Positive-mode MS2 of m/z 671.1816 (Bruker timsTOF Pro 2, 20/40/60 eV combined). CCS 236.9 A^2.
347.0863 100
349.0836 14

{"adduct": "[2M+Na]+", "formula": "C15H20N2O2S2"}
